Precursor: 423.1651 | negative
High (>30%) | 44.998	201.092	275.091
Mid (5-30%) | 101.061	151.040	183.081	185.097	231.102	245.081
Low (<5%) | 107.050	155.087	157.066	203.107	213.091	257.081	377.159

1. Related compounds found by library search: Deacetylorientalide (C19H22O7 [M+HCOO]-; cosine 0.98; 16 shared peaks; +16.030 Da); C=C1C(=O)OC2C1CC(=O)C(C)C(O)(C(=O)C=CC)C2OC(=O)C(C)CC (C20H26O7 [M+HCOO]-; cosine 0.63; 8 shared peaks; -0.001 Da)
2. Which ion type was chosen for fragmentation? [M+HCOO]-
3. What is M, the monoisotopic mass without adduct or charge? 378.1679
4. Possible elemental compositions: C13H23FN6O6 (+1.6 ppm), C20H26O7 (-2.5 ppm), C21H30O2S2 (-4.8 ppm); 46 CHNOPSFCl formulas within 5 ppm
5. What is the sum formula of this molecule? C20H26O7
6. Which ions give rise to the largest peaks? 275.091 C15H15O5-, 201.092 C13H13O2-, 185.097 C13H13O-, 101.061 C5H9O2-, 44.998 CHO2-
7. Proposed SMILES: C=C1C(=O)OC2C=C(CO)CCC=C(C=O)C(O)C(OC(=O)C(C)CC)C12
8. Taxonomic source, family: Asteraceae
9. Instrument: Orbitrap ID-X
10. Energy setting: 20% (normalized)
